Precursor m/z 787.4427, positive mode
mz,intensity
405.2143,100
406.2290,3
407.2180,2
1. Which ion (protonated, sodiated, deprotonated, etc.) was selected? [2M+Na]+
2. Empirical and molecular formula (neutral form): C23H30N2O3
3. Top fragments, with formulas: 405.2143 C23H30N2NaO3+
4. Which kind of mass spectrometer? Bruker timsTOF Pro 2
5. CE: 40 eV
6. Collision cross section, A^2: 282.5
